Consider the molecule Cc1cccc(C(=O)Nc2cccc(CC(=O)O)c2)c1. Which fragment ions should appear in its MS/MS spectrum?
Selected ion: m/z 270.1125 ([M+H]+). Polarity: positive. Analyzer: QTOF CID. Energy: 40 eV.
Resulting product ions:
77.0389 4
91.0545 48
104.0498 5
119.0495 62
132.0448 100
191.0735 7
206.0974 9
209.0845 8
223.0998 12
224.1069 9
CCS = 163.8
